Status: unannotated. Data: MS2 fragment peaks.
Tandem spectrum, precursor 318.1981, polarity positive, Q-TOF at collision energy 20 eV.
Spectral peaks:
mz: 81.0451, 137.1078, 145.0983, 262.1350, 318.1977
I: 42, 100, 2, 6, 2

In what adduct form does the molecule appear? [M+H]+
Determine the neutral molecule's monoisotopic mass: 317.1903
Label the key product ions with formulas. 262.1350 C14H17FN3O+; 137.1078 C8H13N2+; 81.0451 C4H5N2+
List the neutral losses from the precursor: C4H8 (butene) to 262.1350
Formula: C18H24FN3O
Suggested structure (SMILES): c1(F)cccc(C2CN(Cc3cnn(C(C)(C)C)c3)CCO2)c1
